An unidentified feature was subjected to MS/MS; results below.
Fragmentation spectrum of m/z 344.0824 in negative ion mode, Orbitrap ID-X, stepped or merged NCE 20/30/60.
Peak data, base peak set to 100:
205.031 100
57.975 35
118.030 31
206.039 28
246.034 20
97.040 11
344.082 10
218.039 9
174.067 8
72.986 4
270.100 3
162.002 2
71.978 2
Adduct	[M-H]-
Formula	C15H15N5O3S
Groups	amide; phenol; thioether; benzene ring
Smiles	Cc1cc(NC(=O)CSc2nnc(-c3ccc(O)cc3)n2C)no1
